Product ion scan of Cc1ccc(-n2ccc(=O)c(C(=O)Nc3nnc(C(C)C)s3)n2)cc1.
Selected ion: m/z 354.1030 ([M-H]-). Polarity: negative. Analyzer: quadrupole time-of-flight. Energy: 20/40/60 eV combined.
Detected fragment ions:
# Dominant (30-100%)
158.0611
# Intermediate (5-30%)
354.1024 [C17H16N5O2S-], 185.0720 [C11H9N2O-], 130.0669
CCS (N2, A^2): 275.3
